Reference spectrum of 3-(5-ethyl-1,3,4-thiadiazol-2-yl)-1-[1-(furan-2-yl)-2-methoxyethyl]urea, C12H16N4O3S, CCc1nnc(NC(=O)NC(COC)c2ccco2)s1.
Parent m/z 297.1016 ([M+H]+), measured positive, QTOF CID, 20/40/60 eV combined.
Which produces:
S (over 30%): [130.0438 [C4H8N3S+]	156.0232 [C5H6N3OS+]]
M (5 to 30%): [75.0012	88.0218	95.0493 [C6H7O+]	113.0169 [C4H5N2S+]	125.0601 [C7H9O2+]	132.0393	297.1019 [C12H17N4O3S+]]
W (up to 5%): [97.0648 [C6H9O+]	158.0198	173.0498 [C5H9N4OS+]]
Collision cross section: 167.0
